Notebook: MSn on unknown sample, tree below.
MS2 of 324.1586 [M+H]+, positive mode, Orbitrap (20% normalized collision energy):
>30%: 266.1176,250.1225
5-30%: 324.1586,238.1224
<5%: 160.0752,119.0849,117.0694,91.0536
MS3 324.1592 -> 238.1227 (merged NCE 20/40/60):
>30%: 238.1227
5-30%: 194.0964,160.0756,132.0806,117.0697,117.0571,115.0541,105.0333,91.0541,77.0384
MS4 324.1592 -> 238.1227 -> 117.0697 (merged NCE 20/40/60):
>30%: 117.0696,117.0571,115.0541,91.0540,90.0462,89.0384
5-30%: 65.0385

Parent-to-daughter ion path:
C20H22NO3+ -(C4H6O2)-> C16H16NO+ -(C7H7NO)-> C9H9+
Anyone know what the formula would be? C20H21NO3. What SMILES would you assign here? O=C(Nc1cccc(C2OCCCO2)c1)C1(c2ccccc2)CC1.
